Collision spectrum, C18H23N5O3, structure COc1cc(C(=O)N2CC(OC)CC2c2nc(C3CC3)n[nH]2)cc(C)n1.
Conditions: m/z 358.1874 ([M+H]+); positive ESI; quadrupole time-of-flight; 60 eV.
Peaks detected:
175.0981 24
163.0872 8
160.0878 18
150.0557 49
136.0881 13
131.0610 9
123.0683 100
122.0605 86
109.0527 9
108.0453 10
92.0495 19
90.0346 13
81.0338 25
80.0497 8
